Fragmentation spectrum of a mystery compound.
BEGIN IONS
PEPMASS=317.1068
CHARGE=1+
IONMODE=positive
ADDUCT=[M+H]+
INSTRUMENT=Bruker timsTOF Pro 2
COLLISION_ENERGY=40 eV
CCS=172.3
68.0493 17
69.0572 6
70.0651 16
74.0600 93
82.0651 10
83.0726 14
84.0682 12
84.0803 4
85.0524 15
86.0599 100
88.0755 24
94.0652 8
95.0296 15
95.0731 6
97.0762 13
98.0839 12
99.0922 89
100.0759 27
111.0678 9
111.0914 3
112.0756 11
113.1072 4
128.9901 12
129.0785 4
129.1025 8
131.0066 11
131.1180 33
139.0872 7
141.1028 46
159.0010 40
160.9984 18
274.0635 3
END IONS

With [M+H]+ as the ion type, we get M = 317.1068 - 1.0073 = 316.0995.
Taking C14H18ClFN2O3 from the 59 candidates at 10 ppm (+1.7 ppm error, RDBE 6).
Candidate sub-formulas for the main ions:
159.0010 C7H5ClFO+, loss of C7H14N2O2
141.1028 C7H13N2O+, loss of C7H6ClFO2
131.1180 C6H15N2O+, loss of C8H4ClFO2
100.0759 C5H10NO+, loss of C9H9ClFNO2
99.0922 C5H11N2+, loss of C9H8ClFO3
86.0599 C4H8NO+, loss of C10H11ClFNO2
74.0600 C3H8NO+, loss of C11H11ClFNO2
Explained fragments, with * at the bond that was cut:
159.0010 *COc1ccc(F)cc1Cl
131.1180 *N1CCN(CCO)CC1
99.0922 *CN1CCN(*)CC1
Output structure O=C(COc1ccc(F)cc1Cl)N1CCN(CCO)CC1, formula C14H18ClFN2O3.
